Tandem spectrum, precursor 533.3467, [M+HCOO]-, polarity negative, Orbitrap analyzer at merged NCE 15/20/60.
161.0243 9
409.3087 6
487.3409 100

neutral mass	488.3502
formula	C30H48O5
np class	Terpenoids / Triterpenoids / Oleanane triterpenoids
smiles	CC1(C)CCC2(C(=O)O)CCC3(C)C(=CCC4C5(C)CC(O)C(O)C(C)(CO)C5CCC43C)C2C1
reported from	Terminalia arjuna, Terminalia alata and others
